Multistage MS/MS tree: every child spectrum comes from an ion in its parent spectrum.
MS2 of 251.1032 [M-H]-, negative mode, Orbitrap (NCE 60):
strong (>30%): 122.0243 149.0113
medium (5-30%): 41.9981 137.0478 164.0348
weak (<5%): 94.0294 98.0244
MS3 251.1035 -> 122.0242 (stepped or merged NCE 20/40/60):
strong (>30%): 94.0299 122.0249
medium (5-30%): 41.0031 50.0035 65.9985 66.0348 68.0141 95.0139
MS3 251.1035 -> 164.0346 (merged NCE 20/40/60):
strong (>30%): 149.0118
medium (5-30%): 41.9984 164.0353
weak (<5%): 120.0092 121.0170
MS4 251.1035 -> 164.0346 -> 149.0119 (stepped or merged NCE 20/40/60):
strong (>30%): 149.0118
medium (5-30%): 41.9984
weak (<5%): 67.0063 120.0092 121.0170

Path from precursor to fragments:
C12H15N2O4- -(C4H9NO)-> C8H6NO3- -(CH3)-> C7H3NO3-
Formula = C12H16N2O4
Smiles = COc1ccc(OC)c(NC(=O)CNC(C)=O)c1
